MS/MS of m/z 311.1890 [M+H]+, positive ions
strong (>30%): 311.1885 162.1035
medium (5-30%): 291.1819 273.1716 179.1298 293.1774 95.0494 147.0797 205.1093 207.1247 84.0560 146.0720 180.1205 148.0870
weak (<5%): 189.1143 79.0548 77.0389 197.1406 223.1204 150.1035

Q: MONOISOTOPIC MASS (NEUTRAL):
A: 310.1805
Q: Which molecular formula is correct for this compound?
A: C15H23FN4O2
Q: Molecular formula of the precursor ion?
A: C15H24FN4O2+
Q: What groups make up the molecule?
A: amide; alcohol
Q: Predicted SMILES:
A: Cn1cnnc1C1CC(O)C(CNC(=O)C2(F)CCCC2)C1
Q: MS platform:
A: Bruker timsTOF Pro 2
Q: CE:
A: 20/40/60 eV combined
Q: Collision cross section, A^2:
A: 172.9
